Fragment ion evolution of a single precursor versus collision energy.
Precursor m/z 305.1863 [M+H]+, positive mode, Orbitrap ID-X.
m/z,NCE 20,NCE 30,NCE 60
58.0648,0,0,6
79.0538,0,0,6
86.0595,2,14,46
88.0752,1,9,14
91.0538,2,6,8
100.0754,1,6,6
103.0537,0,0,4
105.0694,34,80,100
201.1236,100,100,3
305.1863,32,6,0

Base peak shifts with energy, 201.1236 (C9H17N2O3+) first, then 105.0694 (C8H9+) at the top of the ramp.
- Peak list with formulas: 201.1236 C9H17N2O3+, 105.0694 C8H9+, 88.0752 C4H10NO+, 86.0595 C4H8NO+
- Which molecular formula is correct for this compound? C17H24N2O3
- Structure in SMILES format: CC(c1ccccc1)N1CCOC(C(=O)N2CCOCC2)C1
